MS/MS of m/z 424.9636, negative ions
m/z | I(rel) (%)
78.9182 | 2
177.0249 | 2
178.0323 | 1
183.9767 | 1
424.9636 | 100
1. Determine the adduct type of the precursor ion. [M-H]-
2. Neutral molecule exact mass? 425.9707
3. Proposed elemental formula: C16H15BrN2O3S2
4. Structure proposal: c1(-c2cc(CC)no2)csc(S(=O)(=O)Nc2ccc(C)cc2Br)c1
5. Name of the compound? N-(2-bromo-4-methylphenyl)-4-(3-ethyl-1,2-oxazol-5-yl)thiophene-2-sulfonamide
6. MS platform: Orbitrap ID-X
7. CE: NCE 20
